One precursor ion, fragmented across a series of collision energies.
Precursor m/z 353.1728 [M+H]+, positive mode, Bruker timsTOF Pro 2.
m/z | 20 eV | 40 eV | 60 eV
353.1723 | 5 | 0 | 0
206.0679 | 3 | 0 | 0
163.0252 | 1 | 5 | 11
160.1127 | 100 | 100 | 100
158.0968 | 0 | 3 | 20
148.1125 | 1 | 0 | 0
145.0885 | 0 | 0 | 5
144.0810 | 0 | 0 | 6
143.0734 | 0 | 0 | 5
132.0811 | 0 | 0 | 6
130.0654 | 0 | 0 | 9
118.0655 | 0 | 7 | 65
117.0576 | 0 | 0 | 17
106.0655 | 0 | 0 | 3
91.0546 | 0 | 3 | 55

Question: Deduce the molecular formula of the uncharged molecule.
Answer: C18H20N6O2
Question: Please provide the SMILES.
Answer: CN(Cc1ccccc1N1CCCC1)C(=O)c1n[nH]c2c(=O)[nH]cnc12
